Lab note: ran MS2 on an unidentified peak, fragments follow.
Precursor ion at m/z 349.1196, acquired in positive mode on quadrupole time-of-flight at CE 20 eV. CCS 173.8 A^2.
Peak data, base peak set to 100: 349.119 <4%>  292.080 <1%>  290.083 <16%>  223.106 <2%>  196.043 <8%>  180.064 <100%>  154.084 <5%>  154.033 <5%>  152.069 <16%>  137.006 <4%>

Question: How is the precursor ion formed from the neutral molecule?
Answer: [M+H]+
Question: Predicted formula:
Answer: C15H19F3N2O2S
Question: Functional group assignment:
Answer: amide; piperidine; thiophene; trifluoromethyl
Question: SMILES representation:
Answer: C1C(C(F)(F)F)CCCN1C(=O)CC(NC(C)=O)c1cccs1
Question: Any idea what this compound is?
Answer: N-[3-oxo-1-(thiophen-2-yl)-3-[3-(trifluoromethyl)piperidin-1-yl]propyl]acetamide
